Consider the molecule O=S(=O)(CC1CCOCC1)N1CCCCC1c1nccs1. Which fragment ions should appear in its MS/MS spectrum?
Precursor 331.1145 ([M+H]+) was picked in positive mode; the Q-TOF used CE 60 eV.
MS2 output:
69.0705 = 32% (C5H9+);
79.0545 = 68% (C6H7+);
81.0702 = 93% (C6H9+);
84.0809 = 31% (C5H10N+);
86.0061 = 100% (C3H4NS+);
98.0061 = 30% (C4H4NS+);
99.0137 = 21% (C4H5NS+);
99.0806 = 47% (C6H11O+);
112.0216 = 25% (C5H6NS+);
123.0137 = 28% (C6H5NS+);
124.0220 = 19% (C6H6NS+);
138.0374 = 38% (C7H8NS+)
